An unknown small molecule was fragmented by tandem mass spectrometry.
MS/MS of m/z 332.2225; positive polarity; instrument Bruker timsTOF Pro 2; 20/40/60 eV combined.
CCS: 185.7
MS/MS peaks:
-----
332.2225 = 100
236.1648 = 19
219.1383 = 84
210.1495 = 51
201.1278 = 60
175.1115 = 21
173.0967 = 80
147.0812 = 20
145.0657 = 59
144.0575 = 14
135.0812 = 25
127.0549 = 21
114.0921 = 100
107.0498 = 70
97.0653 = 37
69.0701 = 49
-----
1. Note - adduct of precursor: [M+H]+
2. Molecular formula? C20H29NO3
3. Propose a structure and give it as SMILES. CCOc1ccc(C2(CNC(=O)C3CCCC3)CCOCC2)cc1
